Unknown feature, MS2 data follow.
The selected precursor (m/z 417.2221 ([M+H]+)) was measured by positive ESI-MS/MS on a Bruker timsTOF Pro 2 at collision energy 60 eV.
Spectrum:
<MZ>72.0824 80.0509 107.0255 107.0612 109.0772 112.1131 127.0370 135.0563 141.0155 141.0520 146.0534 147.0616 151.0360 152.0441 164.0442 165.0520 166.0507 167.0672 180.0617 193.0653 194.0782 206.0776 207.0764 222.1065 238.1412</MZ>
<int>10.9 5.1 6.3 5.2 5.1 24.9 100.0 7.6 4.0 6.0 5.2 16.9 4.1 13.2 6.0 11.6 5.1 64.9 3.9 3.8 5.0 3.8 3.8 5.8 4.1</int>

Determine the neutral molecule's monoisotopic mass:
416.2136
What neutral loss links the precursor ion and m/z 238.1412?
C7H9N5O
Formula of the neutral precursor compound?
C21H26F2N6O
Structural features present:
amide, tertiary amine, nitrile, benzene ring, pyrrolidine, aryl fluoride
Candidate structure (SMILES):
CC(C)(C(NC(=O)c1cn(CCCC#N)nn1)c1ccc(F)c(F)c1)N1CCCC1
